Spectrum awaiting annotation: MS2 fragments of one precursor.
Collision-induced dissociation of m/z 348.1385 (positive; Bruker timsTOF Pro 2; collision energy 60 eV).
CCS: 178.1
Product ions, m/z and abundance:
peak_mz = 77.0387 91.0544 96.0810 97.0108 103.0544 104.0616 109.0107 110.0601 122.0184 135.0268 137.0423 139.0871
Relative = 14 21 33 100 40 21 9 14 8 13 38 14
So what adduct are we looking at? [M+H]+. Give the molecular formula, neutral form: C17H21N3O3S. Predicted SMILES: c1(C2CCCN2C(=O)CN2C(=O)NC(C)(C3CC3)C2=O)ccsc1.
